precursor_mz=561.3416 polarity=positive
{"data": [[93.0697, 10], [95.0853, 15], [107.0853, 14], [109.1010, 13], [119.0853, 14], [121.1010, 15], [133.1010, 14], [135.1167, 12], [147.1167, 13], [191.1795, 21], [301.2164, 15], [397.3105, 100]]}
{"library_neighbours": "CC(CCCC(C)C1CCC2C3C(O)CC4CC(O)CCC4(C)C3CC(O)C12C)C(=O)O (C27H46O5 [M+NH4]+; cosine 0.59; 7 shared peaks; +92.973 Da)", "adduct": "[M+H]+", "formula": "C32H48O8", "smiles": "CC(=O)OC1CC2C3(C)CCC(OC(=O)CC(=O)O)C(C)(C)C3CCC2(C)C2(C)CCC(C3(C)CCC(=O)O3)C12", "instrument": "Orbitrap ID-X, MSn scans merged into one pseudo-MS2", "collision_energy": "merged NCE 15/20/40/60"}
